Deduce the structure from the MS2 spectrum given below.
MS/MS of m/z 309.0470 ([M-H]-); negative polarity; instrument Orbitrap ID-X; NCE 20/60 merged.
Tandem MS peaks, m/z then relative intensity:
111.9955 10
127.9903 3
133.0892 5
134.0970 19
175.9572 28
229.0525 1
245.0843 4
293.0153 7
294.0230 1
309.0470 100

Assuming [M-H]-, subtracting the adduct gives 309.0470 + 1.0073 = 310.0543 Da for the neutral.
Even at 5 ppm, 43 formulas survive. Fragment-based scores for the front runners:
C14H15ClN2O2S 0.0 ppm, 100%
C10H16FN2O4PS -3.1 ppm, 93%
C11H16ClFN2O3S -3.7 ppm, 93%
C14H15ClN2O2S accounts for the largest share of fragment intensity and is selected (0.0 ppm, RDBE 8).
Identify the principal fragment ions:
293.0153 C13H10ClN2O2S-, loss of CH4
175.9572 C5H3ClNO2S-, loss of C9H11N
134.0970 C9H12N-, loss of C5H2ClNO2S
133.0892 C9H11N-, loss of C5H3ClNO2S
111.9955 C5H3ClN-, loss of C9H11NO2S
Identified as CC(C)c1ccc(NS(=O)(=O)c2ccc(Cl)nc2)cc1 (molecular formula C14H15ClN2O2S).
